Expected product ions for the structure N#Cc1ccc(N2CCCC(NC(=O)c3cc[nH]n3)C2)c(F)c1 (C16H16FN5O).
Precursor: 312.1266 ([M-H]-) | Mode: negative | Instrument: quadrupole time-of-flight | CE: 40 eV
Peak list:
[
#1 67.0304, 10
#2 110.0370, 7
#3 115.0302, 10
#4 135.0368, 100
#5 198.1035, 3
]
